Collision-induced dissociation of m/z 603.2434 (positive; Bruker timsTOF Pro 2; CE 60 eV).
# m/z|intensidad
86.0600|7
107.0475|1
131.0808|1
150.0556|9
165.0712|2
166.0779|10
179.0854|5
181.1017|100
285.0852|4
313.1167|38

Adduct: [2M+Na]+
Neutral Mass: 290.1267
Formula: C15H18N2O4
Smiles: O=C(NC1CC1C1CC1C(=O)O)c1coc(C2CCC2)n1
